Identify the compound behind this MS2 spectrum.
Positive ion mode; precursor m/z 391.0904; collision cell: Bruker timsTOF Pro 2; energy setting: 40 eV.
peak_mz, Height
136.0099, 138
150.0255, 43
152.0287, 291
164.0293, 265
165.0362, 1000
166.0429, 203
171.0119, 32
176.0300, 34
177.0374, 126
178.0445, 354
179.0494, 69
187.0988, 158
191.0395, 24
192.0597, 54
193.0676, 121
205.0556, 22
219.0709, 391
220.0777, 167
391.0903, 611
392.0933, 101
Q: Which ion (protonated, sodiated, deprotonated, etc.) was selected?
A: [M+H]+
Q: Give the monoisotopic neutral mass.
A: 390.0820
Q: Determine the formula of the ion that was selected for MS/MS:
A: C17H19N4O3S2+
Q: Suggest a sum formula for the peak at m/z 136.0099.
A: C6H4N2S+
Q: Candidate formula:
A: C17H18N4O3S2
Q: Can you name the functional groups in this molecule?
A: methoxy; aniline nitrogen; sulfonamide; benzene ring; piperazine; thiophene; pyrimidine
Q: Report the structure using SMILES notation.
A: COc1ccccc1S(=O)(=O)N1CCN(c2ncnc3ccsc23)CC1
